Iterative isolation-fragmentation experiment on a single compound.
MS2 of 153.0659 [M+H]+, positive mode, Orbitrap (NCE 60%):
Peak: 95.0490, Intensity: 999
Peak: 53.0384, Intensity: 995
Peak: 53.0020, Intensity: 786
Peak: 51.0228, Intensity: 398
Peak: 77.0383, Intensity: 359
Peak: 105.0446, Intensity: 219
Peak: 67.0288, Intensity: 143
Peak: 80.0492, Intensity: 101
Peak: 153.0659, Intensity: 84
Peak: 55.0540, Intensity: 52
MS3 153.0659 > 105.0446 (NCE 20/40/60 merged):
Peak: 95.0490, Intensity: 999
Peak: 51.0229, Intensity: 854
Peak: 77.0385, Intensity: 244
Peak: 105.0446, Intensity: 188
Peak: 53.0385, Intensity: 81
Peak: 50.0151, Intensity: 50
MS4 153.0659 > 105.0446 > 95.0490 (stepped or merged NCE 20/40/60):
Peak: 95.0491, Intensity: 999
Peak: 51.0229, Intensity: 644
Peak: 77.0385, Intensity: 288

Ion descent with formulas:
C7H9N2O2+ -(CH4O2)-> C6H5N2+
Give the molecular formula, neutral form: C7H8N2O2. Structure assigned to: 3-cyclopropyl-1H-pyrazole-5-carboxylic acid. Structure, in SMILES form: [nH]1nc(C(=O)O)cc1C1CC1.
